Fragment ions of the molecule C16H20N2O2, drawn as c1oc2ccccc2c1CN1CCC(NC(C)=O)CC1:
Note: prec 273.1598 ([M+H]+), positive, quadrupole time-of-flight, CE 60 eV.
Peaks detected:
77.039 <85>  102.047 <8>  103.055 <100>  131.050 <97>
